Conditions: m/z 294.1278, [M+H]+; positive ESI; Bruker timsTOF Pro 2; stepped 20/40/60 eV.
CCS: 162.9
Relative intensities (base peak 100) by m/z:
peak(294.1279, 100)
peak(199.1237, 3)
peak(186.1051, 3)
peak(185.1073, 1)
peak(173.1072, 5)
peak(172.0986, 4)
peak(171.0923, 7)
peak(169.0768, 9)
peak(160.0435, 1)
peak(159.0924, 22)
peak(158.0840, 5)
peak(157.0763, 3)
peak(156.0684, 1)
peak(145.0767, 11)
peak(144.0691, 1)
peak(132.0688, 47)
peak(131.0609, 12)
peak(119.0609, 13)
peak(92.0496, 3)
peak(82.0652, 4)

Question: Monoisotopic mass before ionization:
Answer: 293.1198
Question: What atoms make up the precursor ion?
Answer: C14H20N3O2S+
Question: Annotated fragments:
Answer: 159.0924 C10H11N2+, 145.0767 C9H9N2+, 132.0688 C8H8N2+, 131.0609 C8H7N2+, 119.0609 C7H7N2+
Question: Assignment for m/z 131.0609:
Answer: C8H7N2+
Question: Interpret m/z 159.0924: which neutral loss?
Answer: C4H9NO2S
Question: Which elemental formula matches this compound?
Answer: C14H19N3O2S
Question: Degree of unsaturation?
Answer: 7
Question: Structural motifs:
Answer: sulfonamide; benzene ring; piperidine; imidazole
Question: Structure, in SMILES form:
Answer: CS(=O)(=O)N1CCC(Cc2nc3ccccc3[nH]2)CC1
